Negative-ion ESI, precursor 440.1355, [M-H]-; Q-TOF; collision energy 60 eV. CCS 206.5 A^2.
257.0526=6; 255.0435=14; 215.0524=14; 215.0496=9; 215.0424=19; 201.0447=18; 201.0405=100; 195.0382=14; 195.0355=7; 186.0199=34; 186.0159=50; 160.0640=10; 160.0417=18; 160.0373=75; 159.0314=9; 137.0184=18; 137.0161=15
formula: C21H23ClF3N3O2
rdbe: 10
smiles: CC(=O)Nc1cc(C(=O)NCC(CN(C)C)c2ccc(Cl)cc2)cc(C(F)(F)F)c1
name: N-[2-(4-chlorophenyl)-3-(dimethylamino)propyl]-3-acetamido-5-(trifluoromethyl)benzamide
